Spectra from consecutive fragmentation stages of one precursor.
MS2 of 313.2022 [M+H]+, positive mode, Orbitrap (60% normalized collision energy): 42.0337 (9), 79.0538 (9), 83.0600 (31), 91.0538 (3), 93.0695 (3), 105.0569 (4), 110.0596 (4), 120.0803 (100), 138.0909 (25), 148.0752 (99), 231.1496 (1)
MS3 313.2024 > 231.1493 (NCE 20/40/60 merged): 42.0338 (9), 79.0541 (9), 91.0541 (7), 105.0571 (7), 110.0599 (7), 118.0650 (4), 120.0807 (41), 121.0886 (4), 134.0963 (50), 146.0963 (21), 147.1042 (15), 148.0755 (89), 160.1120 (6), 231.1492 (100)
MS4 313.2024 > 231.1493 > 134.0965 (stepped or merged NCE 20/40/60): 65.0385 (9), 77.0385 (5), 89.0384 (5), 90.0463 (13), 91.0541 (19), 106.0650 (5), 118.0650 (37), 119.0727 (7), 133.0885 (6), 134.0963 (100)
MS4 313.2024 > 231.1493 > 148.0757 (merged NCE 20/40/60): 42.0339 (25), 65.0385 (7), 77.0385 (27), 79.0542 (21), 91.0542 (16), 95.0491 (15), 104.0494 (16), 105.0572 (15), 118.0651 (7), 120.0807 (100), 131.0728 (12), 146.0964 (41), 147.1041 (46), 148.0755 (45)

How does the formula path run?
C18H25N4O+ -(C4H6N2)-> C14H19N2O+ -(C5H7NO)-> C9H12N+
C18H25N4O+ -(C4H6N2)-> C14H19N2O+ -(C5H9N)-> C9H10NO+
Identify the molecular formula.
C18H24N4O
Annotated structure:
CN(C)c1cccc(C(=O)N2CCCCC2c2ccnn2C)c1
